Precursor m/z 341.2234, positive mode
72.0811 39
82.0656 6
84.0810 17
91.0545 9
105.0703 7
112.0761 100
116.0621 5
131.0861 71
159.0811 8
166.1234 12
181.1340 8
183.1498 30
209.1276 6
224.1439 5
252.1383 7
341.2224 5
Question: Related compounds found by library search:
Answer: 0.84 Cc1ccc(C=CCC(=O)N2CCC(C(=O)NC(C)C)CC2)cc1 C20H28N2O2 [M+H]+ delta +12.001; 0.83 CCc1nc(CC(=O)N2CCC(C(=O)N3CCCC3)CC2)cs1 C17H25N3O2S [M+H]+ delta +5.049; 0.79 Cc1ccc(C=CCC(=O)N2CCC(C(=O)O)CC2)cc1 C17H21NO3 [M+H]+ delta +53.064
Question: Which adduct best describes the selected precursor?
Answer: [M+H]+
Question: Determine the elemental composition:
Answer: C21H28N2O2
Question: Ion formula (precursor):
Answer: C21H29N2O2+
Question: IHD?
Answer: 9
Question: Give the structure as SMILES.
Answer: Cc1ccc(C=CCC(=O)N2CCC(C(=O)N3CCCC3)CC2)cc1
Question: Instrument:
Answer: Bruker timsTOF Pro 2
Question: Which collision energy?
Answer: 40 eV
Question: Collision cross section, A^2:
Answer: 190.4
